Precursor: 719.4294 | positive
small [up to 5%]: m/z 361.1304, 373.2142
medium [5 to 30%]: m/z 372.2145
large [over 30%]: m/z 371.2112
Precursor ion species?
[2M+Na]+
Which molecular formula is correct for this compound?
C20H29FN2O2
MS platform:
Bruker timsTOF Pro 2
CE:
40 eV
Collision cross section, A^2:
262.5
